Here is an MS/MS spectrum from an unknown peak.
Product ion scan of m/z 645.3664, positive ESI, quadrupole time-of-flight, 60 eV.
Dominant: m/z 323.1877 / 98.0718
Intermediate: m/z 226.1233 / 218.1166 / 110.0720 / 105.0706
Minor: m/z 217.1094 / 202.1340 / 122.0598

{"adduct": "[2M+H]+", "neutral_mass": "322.1794", "precursor_ion": "C38H45N8O2+", "formula": "C19H22N4O", "rdbe": "11", "groups": "aniline nitrogen, benzene ring", "smiles": "Cc1cccc(COc2cccc(NCc3nnc(C)n3C)c2)c1", "name": "N-[(4,5-dimethyl-4H-1,2,4-triazol-3-yl)methyl]-3-[(3-methylphenyl)methoxy]aniline"}
